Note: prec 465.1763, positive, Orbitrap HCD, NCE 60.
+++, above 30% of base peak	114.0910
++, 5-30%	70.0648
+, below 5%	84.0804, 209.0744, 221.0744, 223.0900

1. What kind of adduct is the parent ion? [M+H]+
2. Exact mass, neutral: 464.1694
3. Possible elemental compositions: C15H34FN4O5PS2 (-0.4 ppm), C22H26F2N4O3S (-0.7 ppm), C23H32Cl2F2O3 (-1.4 ppm), C19H33ClF4N2S2 (-4.2 ppm), C20H31F2N2O4PS (-4.3 ppm); 138 CHNOPSFCl formulas within 5 ppm
4. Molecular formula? C22H26F2N4O3S
5. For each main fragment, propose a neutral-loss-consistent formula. 223.0900 C11H15N2OS+; 221.0744 C11H13N2OS+; 114.0910 C6H12NO+; 84.0804 C5H10N+; 70.0648 C4H8N+
6. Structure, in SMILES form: O=C(CSc1nc(=O)n(CCN2CCOCC2)c2c1CCCC2)Nc1ccc(F)c(F)c1
